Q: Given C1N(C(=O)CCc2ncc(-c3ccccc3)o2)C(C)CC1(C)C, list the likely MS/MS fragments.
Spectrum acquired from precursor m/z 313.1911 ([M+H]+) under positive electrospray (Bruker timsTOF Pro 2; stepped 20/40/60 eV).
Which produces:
77.0394	3
103.0550	65
105.0342	5
114.1288	4
117.0708	5
158.0613	65
172.0766	5
200.0719	100
313.1916	82
